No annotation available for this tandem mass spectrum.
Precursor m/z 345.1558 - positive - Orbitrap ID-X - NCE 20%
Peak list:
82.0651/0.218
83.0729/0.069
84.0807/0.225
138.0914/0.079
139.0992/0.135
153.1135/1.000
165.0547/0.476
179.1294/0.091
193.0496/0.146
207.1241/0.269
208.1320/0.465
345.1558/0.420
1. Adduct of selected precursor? [M+H]+
2. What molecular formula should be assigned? C17H20N4O4
3. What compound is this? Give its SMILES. CC(Oc1ccc2c(c1)OCO2)C(=O)N1CCC(n2nccn2)CC1
